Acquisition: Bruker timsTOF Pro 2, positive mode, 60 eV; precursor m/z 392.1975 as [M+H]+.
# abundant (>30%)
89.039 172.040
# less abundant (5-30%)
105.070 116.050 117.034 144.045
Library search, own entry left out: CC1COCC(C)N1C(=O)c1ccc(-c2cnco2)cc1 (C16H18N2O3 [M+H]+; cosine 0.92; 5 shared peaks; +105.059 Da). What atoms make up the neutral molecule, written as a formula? C23H25N3O3. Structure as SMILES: O=C(NCc1ccccc1CN1CCC(O)CC1)c1ccc(-c2cnco2)cc1.
